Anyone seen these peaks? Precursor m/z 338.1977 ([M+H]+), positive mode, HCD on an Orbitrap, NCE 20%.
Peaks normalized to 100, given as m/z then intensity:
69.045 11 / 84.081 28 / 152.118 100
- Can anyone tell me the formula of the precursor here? C19H24N5O+
- Elemental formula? C19H23N5O
- DBE: 11
- Functional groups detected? urea; benzene ring; indole; piperidine; imidazole
- Which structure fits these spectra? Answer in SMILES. O=C(NCCc1c[nH]c2ccccc12)N1CCCCC1c1ncc[nH]1
- Assigned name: 2-(1H-imidazol-2-yl)-N-[2-(1H-indol-3-yl)ethyl]piperidine-1-carboxamide
